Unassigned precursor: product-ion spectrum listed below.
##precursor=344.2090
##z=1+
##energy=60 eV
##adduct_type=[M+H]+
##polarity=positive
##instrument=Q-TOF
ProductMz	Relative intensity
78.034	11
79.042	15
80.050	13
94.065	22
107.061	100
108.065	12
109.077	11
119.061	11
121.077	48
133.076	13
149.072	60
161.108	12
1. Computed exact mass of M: 343.2008
2. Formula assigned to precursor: C18H26N5O2+
3. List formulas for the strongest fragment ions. 161.108 C10H13N2+; 149.072 C8H9N2O+; 133.076 C8H9N2+; 121.077 C7H9N2+; 107.061 C6H7N2+; 94.065 C6H8N+; 80.050 C5H6N+; 79.042 C5H5N+
4. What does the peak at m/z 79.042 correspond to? C5H5N+
5. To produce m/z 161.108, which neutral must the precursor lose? C8H13N3O2
6. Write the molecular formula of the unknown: C18H25N5O2
7. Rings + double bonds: 9
8. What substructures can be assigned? amide; aniline nitrogen; pyridine; pyrazole
9. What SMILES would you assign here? CCn1cc(C2OCCC2CNC(=O)c2cnccc2N(C)C)cn1
